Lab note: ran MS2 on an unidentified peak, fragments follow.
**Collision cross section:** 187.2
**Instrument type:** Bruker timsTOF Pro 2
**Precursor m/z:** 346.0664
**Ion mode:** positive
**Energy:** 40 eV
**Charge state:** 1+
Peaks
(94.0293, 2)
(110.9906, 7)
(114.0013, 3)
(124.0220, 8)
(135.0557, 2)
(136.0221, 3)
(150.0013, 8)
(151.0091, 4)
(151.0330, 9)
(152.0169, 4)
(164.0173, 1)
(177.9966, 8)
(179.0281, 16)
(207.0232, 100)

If [M+H]+ is correct, the neutral compound is 346.0664 - 1.0073 = 345.0591 Da.
At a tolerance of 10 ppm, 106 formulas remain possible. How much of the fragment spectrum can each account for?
C12H15ClF3NO5 +0.1 ppm, 100%
C11H16ClN7S2 -1.7 ppm, 100%
C16H12FN3O3S +2.3 ppm, 100%
C13H17Cl2N5S +2.8 ppm, 100%
C12H11N9S2 +3.6 ppm, 100%
No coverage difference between C16H12FN3O3S and C12H11N9S2 was observed; formula = C16H12FN3O3S (+2.3 ppm, RDBE 12).
Working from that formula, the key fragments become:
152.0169 C7H6NOS+, loss of C9H7FN2O2
151.0091 C7H5NOS+, loss of C9H8FN2O2
150.0013 C7H4NOS+, loss of C9H9FN2O2
124.0220 C6H6NS+, loss of C10H7FN2O3
114.0013 C4H4NOS+, loss of C12H9FN2O2
Fragment-to-structure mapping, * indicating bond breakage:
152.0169 *c1cnc(-c2ccco2)s1
151.0091 *c1cnc(-c2ccco2)s1
150.0013 *c1cnc(-c2ccco2)s1
114.0013 *C(=O)c1cnc(*)s1
The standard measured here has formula C16H12FN3O3S and structure O=C(CNC(=O)c1cnc(-c2ccco2)s1)Nc1ccc(F)cc1.
